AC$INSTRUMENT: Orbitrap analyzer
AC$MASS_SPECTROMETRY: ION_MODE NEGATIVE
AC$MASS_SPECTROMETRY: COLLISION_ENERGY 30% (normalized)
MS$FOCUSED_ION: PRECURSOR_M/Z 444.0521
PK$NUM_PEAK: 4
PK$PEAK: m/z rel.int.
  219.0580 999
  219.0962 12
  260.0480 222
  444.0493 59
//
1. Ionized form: [M-H]-
2. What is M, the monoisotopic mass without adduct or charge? 445.0587
3. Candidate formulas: C17H15ClF3N5O2S (+1.5 ppm), C11H19F4N3O7S2 (-1.5 ppm), C13H17F2N3O10S (-2.0 ppm), C11H25ClNO11PS (+4.3 ppm); 156 CHNOPSFCl formulas within 5 ppm
4. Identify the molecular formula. C17H15ClF3N5O2S
5. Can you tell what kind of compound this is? Thienopyrimidines
6. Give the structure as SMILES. c1(Cl)c(C(=O)Nn2c(C)nc3sc4c(c3c2=O)CCCC4)nn(C)c1C(F)(F)F
